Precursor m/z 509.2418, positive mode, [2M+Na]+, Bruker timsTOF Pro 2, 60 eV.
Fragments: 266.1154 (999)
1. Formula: C15H17NO2
2. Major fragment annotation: 266.1154 C15H17NNaO2+
